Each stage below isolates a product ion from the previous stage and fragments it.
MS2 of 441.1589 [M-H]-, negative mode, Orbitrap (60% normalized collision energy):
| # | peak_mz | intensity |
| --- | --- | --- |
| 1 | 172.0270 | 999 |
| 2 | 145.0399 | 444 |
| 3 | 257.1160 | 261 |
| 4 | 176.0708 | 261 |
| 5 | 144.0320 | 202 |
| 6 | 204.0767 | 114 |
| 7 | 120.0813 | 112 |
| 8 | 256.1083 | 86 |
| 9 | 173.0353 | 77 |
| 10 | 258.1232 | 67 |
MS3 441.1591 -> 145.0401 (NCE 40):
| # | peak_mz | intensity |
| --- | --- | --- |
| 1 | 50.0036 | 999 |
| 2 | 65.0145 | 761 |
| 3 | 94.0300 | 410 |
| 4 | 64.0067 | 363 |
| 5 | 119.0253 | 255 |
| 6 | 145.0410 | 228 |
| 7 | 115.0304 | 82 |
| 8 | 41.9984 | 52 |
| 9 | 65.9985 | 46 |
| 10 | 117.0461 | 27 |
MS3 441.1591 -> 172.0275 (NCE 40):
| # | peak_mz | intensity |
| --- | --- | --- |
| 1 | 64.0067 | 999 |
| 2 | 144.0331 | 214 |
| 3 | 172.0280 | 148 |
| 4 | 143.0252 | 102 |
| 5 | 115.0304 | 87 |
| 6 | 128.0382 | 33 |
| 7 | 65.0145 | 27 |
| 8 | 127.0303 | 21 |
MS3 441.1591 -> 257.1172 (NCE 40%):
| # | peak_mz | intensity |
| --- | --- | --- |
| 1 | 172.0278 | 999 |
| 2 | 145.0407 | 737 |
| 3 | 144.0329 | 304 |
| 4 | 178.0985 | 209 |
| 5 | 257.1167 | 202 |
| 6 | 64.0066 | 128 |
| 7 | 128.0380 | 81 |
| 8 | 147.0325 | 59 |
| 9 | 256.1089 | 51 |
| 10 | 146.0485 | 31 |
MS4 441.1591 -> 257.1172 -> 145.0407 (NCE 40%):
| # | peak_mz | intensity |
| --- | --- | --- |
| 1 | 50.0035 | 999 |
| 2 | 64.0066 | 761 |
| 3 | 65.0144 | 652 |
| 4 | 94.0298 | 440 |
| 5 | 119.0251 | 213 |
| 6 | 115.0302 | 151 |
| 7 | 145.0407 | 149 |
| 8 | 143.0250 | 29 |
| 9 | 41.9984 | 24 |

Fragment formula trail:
C22H25N4O4S- -(C13H21N2O2S)-> C9H4N2O2-
1. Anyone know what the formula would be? C22H26N4O4S
2. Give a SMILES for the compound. Cc1ccc(N(C)S(=O)(=O)c2cc(-c3[nH]ncc3C(=O)N3CCCCC3)oc2C)cc1
3. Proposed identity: N,2-DIMETHYL-N-(4-METHYLPHENYL)-5-[4-(PIPERIDINE-1-CARBONYL)-1H-PYRAZOL-5-YL]FURAN-3-SULFONAMIDE
